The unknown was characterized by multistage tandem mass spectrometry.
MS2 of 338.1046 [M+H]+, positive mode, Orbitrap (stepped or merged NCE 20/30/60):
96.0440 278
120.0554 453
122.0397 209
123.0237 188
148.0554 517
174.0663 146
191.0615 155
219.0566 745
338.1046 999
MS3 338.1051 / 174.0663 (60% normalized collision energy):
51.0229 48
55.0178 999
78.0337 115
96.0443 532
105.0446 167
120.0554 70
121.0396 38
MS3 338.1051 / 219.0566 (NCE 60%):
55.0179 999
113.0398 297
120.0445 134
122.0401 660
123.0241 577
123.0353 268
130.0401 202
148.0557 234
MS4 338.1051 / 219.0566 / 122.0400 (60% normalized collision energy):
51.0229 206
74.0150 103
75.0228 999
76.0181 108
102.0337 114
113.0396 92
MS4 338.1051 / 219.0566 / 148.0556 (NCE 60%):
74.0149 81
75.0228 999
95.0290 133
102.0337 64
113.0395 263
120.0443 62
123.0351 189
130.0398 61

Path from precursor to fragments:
C17H13FN5O2+, minus C8H5FN2O gives C9H8N3O+
Molecular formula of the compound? C17H12FN5O2. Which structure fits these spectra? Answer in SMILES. Fc1ccccc1-c1nnc(CCc2nc(-c3ccccn3)no2)o1.
